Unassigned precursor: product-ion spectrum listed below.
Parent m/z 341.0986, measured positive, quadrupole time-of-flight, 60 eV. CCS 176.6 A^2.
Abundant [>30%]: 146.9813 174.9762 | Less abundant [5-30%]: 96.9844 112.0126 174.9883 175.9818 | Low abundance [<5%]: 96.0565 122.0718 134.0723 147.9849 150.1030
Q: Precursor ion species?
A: [M+H]+
Q: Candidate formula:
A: C15H15ClF2N4O
Q: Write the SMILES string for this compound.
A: Cc1nc(C2CCCCN2C(=O)c2ccc(F)c(Cl)c2F)n[nH]1
